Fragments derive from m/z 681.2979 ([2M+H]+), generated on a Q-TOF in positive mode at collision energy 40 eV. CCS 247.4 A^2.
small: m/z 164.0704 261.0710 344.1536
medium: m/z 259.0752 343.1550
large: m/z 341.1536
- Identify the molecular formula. C16H24N2O4S
- Structure, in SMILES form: CN(C(=O)CS(=O)(=O)Cc1ccn(C)c(=O)c1)C1CCCCC1
